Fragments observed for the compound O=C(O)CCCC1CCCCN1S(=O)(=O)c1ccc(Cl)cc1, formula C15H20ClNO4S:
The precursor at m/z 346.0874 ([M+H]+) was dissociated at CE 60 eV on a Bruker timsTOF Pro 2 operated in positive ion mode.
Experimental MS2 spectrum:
<pre>
* pic 111.0008 / 49 "C6H4Cl+"
* pic 112.0350 / 38
* pic 116.0480 / 41
* pic 135.0547 / 32
* pic 135.0660 / 100
* pic 148.0759 / 46
* pic 154.0986 / 33 "C9H14O2+"
</pre>
CCS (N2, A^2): 183.2
